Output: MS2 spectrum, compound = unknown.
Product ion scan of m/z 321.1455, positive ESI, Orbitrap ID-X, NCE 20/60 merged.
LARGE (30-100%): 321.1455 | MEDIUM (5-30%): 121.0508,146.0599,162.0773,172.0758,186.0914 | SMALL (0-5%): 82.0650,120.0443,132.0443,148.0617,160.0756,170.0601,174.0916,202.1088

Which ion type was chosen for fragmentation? [M+H]+
Based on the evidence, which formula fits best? C17H16N6O
Output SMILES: c1ccc2oc(C3CCCN(c4ccc5nncn5n4)C3)nc2c1
